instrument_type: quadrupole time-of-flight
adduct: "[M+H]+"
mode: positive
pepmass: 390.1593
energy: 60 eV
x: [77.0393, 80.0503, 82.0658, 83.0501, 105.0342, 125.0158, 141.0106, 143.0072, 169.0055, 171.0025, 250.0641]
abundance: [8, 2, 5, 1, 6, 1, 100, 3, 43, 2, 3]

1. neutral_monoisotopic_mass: 389.1506
2. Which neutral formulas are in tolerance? C20H24ClF4N (-3.4 ppm), C20H24ClN3O3 (+3.6 ppm), C14H24F4N3O3P (+7.4 ppm); 107 CHNOPSFCl formulas within 10 ppm
3. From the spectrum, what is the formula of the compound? C20H24ClN3O3
4. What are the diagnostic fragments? 105.0342 = benzoyl, 77.0393 = phenyl
5. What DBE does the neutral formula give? 10
6. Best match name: 2-chloro-4-({4-[(3-cyclobutyl-1,2,4-oxadiazol-5-yl)methyl]piperidin-1-yl}methyl)benzoic acid
7. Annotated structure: O=C(O)c1ccc(CN2CCC(Cc3nc(C4CCC4)no3)CC2)cc1Cl
